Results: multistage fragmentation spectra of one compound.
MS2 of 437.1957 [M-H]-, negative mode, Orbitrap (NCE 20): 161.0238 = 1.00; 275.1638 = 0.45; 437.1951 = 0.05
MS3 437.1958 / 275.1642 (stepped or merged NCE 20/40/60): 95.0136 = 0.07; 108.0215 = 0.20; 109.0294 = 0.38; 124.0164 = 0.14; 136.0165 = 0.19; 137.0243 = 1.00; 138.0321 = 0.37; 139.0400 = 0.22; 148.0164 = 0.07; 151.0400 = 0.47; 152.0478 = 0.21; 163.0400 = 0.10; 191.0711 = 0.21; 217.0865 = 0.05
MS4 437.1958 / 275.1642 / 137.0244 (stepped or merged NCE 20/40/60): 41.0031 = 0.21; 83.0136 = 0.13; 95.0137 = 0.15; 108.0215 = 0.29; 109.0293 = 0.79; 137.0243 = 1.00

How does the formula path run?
C26H29O6-, minus C9H6O3 gives C17H23O3-, minus C10H18 gives C7H5O3-
{"formula": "C26H30O6", "class": "Phenylpropanoids and polyketides > Flavonoids > Flavans", "np_class": "Shikimates and Phenylpropanoids > Flavonoids > Flavanones", "name": "Kurarinone", "smiles": "C=C(C)C(CC=C(C)C)Cc1c(O)cc(OC)c2c1OC(c1ccc(O)cc1O)CC2=O", "main_genus": "Sophora"}
